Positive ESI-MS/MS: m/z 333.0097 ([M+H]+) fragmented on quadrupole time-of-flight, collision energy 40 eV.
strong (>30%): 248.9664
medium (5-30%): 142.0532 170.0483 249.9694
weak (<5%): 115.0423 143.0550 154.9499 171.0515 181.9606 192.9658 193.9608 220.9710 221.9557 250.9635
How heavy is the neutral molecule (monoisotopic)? 332.0021. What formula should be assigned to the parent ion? C12H10BrN6O+. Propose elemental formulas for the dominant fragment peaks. 248.9664 C10H6BrN2O+, 142.0532 C9H6N2+. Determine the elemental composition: C12H9BrN6O. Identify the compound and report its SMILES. O=C(Nc1nnc[nH]1)c1cnn(-c2ccc(Br)cc2)c1. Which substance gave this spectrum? 1-(4-bromophenyl)-N-(4H-1,2,4-triazol-3-yl)-1H-pyrazole-4-carboxamide.
